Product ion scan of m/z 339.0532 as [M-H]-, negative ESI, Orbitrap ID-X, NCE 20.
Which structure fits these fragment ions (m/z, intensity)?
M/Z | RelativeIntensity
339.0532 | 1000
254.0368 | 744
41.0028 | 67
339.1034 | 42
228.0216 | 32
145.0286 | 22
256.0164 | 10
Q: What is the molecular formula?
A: C18H13ClN2O3
Q: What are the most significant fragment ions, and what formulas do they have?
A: 228.0216 C13H7ClNO-
Q: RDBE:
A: 13
Q: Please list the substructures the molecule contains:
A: amide; ketone; benzene ring; aryl chloride
Q: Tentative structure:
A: c1(C(=O)c2cc(Cl)ccc2NC(=O)c2cc(C)no2)ccccc1
